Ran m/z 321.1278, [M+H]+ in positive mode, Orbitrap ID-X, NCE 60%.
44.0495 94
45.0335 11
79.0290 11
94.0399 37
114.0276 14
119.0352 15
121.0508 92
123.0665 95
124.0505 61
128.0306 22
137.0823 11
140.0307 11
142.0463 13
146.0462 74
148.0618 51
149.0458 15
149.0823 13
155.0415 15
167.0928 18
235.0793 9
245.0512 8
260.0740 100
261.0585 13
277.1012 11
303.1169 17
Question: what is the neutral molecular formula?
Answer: C14H14F2N6O
Question: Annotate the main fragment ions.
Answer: 260.0740 C12H8F2N5+; 148.0618 C6H6N5+; 146.0462 C6H4N5+; 128.0306 C6H4F2N+; 44.0495 C2H6N+
Question: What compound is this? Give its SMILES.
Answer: Fc1cc(Nc2nc(NCCO)c3cnn(C)c3n2)ccc1F
Question: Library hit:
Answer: 2-((6-((3,4-difluorophenyl)amino)-1-methyl-1H-pyrazolo[3,4-d]pyrimidin-4-yl)amino)ethanol
